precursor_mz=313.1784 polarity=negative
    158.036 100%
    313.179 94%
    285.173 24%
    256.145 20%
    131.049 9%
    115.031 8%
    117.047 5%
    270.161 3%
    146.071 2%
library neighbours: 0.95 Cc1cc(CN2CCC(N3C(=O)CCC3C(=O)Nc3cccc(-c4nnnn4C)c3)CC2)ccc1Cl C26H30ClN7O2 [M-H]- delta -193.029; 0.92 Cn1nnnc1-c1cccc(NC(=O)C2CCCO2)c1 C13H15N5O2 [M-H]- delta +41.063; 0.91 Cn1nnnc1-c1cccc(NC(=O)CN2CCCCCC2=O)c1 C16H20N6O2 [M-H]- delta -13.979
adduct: [M-H]-
formula: C16H22N6O
groups: amide, tertiary amine, benzene ring, piperidine
smiles: c1c(NC(=O)CN2CCC(C)CC2)cccc1-c1nnnn1C
instrument: Bruker timsTOF Pro 2
collision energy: 20/40/60 eV combined
ccs: 182.2
